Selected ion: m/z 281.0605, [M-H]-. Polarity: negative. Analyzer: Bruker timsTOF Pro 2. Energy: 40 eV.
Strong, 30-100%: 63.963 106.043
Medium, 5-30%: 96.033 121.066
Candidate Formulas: C20H10O2 (-1.1 ppm), C12H14N2O4S (+1.2 ppm), C10H16F2N2OS2 (+2.0 ppm), C10H19O5PS (-4.6 ppm), C16H6N6 (+8.4 ppm); 46 CHNOPSFCl formulas within 10 ppm
Formula: C12H14N2O4S
Smiles: COc1cccc(CS(=O)(=O)Nc2cc(C)on2)c1
Name: 1-(3-methoxyphenyl)-N-(5-methyl-1,2-oxazol-3-yl)methanesulfonamide
